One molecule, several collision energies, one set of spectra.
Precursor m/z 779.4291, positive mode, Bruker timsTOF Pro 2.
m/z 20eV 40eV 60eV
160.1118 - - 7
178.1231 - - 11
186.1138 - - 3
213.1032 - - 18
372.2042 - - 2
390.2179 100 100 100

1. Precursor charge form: [2M+H]+
2. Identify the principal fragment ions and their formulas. 390.2179 C24H28N3O2+; 213.1032 C13H13N2O+; 178.1231 C11H16NO+
3. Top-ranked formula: C24H27N3O2
4. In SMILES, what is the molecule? OCC1(c2ccccc2)CCN(C(=O)Cc2ccc(-n3nc(C)cc3C)cc2)C1
5. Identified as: 2-[4-(3,5-dimethyl-1H-pyrazol-1-yl)phenyl]-1-[3-(hydroxymethyl)-3-phenylpyrrolidin-1-yl]ethan-1-one
